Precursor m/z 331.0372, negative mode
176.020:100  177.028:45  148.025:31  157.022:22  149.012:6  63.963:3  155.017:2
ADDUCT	[M-H]-
FORMULA	C13H11F3N2O3S
FRAGMENTS	177.028 C6H4F3N2O-; 157.022 C6H3F2N2O-; 63.963 O2S-
SMILES	O=c1[nH]cc(C(F)(F)F)cc1NS(=O)(=O)Cc1ccccc1
INSTRUMENT	Bruker timsTOF Pro 2
COLLISION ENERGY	40 eV
CCS	162.2
